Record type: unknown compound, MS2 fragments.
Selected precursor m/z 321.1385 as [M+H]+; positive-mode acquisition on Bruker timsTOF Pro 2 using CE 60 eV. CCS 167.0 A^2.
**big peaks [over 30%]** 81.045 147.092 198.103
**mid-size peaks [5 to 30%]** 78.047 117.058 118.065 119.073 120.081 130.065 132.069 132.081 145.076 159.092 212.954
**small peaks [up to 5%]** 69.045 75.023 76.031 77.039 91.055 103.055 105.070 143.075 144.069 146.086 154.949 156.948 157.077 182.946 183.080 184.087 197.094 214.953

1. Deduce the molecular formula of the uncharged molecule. C15H20N4O2S
2. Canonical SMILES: CCS(=O)(=O)N1CCc2c(cccc2NCc2ncc[nH]2)C1
3. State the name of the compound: 2-(ethanesulfonyl)-N-[(1H-imidazol-2-yl)methyl]-1,2,3,4-tetrahydroisoquinolin-5-amine
